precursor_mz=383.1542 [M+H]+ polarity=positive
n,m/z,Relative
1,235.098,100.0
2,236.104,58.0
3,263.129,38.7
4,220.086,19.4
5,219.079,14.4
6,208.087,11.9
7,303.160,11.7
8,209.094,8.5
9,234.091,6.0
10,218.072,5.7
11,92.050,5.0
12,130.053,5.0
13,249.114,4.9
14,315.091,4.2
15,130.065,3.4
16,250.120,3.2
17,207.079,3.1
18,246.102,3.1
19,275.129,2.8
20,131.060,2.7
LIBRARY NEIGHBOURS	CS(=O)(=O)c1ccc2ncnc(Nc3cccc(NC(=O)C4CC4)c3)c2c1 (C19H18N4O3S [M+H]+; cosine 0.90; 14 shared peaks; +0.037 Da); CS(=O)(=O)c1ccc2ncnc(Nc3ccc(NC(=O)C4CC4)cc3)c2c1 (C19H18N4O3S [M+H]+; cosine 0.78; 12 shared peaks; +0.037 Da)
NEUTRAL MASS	382.1463
FORMULA	C20H22N4O2S
RDBE	12
SMILES	CS(=O)(=O)c1ccc2ncnc(Nc3cccc(NC4CCCC4)c3)c2c1
INSTRUMENT	Bruker timsTOF Pro 2
COLLISION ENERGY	60 eV
CCS	192.2
